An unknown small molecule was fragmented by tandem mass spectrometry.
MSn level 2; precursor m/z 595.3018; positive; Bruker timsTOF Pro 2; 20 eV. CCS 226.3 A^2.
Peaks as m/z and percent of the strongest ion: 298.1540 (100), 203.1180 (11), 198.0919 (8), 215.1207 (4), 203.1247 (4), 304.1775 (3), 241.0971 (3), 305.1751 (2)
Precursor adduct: [2M+H]+
Exact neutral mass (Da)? 297.1477
Annotate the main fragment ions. 298.1540 C17H20N3O2+, 241.0971 C14H13N2O2+, 203.1180 C12H15N2O+, 198.0919 C13H12NO+
Can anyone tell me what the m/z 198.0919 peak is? C13H12NO+
Q: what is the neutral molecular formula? C17H19N3O2
How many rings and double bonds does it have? 10
Q: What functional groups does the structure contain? urea, benzene ring, pyridine
Give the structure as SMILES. O=C(NCc1ccc(Cn2ccccc2=O)cc1)NC1CC1
